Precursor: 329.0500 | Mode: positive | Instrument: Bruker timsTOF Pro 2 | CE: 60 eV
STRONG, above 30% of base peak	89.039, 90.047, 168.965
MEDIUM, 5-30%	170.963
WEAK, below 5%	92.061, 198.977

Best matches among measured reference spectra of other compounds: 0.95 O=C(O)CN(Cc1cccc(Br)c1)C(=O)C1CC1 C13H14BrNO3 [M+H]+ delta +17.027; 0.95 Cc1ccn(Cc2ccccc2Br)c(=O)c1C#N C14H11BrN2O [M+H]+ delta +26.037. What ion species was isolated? [M+H]+. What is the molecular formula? C13H17BrN2O3. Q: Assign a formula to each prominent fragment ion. 168.965 C7H6Br+; 90.047 C7H6+; 89.039 C7H5+. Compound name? N-[(4-bromo-2-methoxyphenyl)methyl]-3-(hydroxymethyl)azetidine-1-carboxamide. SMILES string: COc1cc(Br)ccc1CNC(=O)N1CC(CO)C1.
